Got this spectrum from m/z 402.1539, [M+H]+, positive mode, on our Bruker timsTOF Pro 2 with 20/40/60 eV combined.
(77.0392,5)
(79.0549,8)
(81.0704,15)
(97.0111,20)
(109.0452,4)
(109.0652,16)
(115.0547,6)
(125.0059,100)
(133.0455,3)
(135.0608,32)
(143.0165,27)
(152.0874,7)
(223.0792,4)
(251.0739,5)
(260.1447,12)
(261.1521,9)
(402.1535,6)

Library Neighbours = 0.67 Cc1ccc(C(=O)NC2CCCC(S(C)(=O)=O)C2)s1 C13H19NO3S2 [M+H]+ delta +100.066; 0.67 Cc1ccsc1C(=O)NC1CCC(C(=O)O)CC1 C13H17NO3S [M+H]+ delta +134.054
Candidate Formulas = C16H32ClNO4S2 (+1.2 ppm), C22H24FNO3S (+1.3 ppm), C12H25F5N3O4P (-9.1 ppm), C21H24ClN3O3 (-10.0 ppm); 121 CHNOPSFCl formulas within 10 ppm
Formula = C22H24FNO3S
Precursor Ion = C22H25FNO3S+
Fragments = 143.0165 C6H7O2S+, 135.0608 C9H8F+, 125.0059 C6H5OS+
Smiles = O=C(NC1CC1c1cccc(F)c1)C1(S(=O)(=O)c2ccccc2)CCCCC1
